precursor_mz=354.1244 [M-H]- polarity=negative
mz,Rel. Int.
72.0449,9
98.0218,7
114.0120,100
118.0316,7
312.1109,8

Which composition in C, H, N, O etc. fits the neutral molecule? C16H22ClN3O4
What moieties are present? carboxylic acid; amide; aryl chloride
Compound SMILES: CC(=O)N(CC(=O)O)C1CCCN(C(=O)c2cc(Cl)cn2C)CC1
MS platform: Bruker timsTOF Pro 2
CE: 60 eV
Collision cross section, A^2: 193.0
